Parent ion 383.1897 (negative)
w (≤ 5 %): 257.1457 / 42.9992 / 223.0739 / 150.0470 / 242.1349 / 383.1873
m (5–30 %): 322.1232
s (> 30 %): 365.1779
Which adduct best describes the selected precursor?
[M-H]-
Monoisotopic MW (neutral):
384.1969
Candidate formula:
C19H25BN4O4
Major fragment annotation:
365.1779 C19H22BN4O3-; 257.1457 C14H18BN2O2-; 42.9992 BO2-
What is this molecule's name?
Bortezomib
Top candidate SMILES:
CC(C)CC(NC(=O)C(Cc1ccccc1)NC(=O)c1cnccn1)B(O)O
Which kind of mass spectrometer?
Orbitrap ID-X
CE:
NCE 20%
